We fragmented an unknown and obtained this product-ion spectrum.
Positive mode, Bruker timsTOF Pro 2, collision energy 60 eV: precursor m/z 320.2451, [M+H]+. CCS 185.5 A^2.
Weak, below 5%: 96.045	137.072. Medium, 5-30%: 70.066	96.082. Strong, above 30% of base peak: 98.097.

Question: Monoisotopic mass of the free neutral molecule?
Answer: 319.2372
Question: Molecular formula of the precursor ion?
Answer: C17H30N5O+
Question: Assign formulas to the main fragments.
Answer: 98.097 C6H12N+; 96.082 C6H10N+; 70.066 C4H8N+
Question: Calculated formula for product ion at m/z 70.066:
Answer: C4H8N+
Question: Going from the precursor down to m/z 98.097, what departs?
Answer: C11H18N4O
Question: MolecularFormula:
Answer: C17H29N5O
Question: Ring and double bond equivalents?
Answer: 6
Question: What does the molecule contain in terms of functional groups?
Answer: methoxy; tertiary amine; piperidine; piperazine; pyrimidine
Question: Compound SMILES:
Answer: COc1ncc(CN2CCN(C3CCCN(C)C3)CC2)c(C)n1
Question: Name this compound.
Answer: 2-methoxy-4-methyl-5-{[4-(1-methylpiperidin-3-yl)piperazin-1-yl]methyl}pyrimidine
